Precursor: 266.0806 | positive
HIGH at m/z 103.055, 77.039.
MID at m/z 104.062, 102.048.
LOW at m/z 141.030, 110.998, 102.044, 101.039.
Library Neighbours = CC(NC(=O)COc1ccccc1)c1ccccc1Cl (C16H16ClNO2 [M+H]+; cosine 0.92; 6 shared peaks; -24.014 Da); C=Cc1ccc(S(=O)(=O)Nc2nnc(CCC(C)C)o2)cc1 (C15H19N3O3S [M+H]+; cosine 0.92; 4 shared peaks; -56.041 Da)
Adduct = [M+H]+
Candidate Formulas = C11H12ClN5O (+1.1 ppm), C10H12N5O2P (+1.7 ppm), C14H10F3NO (+7.1 ppm), C8H12FN3O6 (+8.7 ppm); 26 CHNOPSFCl formulas within 10 ppm
Formula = C11H12ClN5O
Fragments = 104.062 C8H8+; 103.055 C8H7+; 77.039 C6H5+
Smiles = CC(NC(=O)Cn1cnnn1)c1cccc(Cl)c1
Instrument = Bruker timsTOF Pro 2
Collision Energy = 60 eV
Ccs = 167.9
